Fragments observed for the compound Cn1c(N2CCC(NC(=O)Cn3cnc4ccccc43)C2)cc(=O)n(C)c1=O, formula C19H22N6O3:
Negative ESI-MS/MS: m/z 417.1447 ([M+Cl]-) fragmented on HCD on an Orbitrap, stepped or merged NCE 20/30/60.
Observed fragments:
381.1681/999; 131.0609/201; 174.0666/168; 41.9981/111; 61.9878/106; 117.0453/97; 223.1194/79; 154.0616/52; 417.1448/35; 97.0402/24; 147.0559/24; 178.0617/22
